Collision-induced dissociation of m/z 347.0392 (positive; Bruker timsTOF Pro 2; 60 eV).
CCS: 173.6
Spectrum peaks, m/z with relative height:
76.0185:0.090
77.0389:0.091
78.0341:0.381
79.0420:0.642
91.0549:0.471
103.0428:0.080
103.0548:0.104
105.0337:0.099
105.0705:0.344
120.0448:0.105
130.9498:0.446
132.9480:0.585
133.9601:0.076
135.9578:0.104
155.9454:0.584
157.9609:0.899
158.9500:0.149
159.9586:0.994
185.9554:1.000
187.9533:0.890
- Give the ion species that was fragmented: [M+H]+
- Provide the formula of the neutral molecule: C16H15BrN2O2
- Which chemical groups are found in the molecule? amide, benzene ring, pyridine, morpholine, aryl bromide
- Structure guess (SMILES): O=C(c1cncc(Br)c1)N1CCOC(c2ccccc2)C1
